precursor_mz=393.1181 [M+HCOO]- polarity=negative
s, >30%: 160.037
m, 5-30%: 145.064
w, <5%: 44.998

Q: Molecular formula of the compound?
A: C17H15F3N4O
Q: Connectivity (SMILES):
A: c1cc2c(cc1NC(=O)Nc1cccc(C(F)(F)F)c1)nc(C)n2C
Q: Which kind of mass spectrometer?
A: Orbitrap ID-X
Q: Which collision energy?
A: 60% (normalized)
